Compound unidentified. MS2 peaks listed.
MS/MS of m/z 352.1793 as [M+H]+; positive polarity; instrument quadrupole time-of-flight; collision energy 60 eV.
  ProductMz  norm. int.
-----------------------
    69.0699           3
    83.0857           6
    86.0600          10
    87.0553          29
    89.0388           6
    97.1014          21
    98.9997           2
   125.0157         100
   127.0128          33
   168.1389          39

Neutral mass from [M+H]+: 352.1793 - 1.0073 = 351.1720 Da.
Accurate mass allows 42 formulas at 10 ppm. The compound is C18H26ClN3O2 (+1.9 ppm, 7 rings plus double bonds).
So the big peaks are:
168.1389 C10H18NO+, loss of C8H9ClN2O
125.0157 C7H6Cl+, loss of C11H21N3O2; chlorobenzyl
97.1014 C7H13+, loss of C11H14ClN3O2
89.0388 C7H5+, loss of C11H22ClN3O2
87.0553 C3H7N2O+, loss of C15H20ClNO
86.0600 C4H8NO+, loss of C14H19ClN2O
83.0857 C6H11+, loss of C12H16ClN3O2
Identified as N-[2-({[(2-chlorophenyl)methyl]carbamoyl}amino)ethyl]-2-cyclohexylacetamide (C18H26ClN3O2); SMILES: O=C(CC1CCCCC1)NCCNC(=O)NCc1ccccc1Cl
